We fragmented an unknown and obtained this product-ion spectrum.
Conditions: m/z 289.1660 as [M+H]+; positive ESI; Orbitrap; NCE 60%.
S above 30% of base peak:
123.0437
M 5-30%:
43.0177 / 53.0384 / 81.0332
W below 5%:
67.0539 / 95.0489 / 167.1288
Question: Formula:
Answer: C15H20N4O2
Question: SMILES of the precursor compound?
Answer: Cc1cc(C(=O)N2CCN(c3nccn3C)CC2)c(C)o1
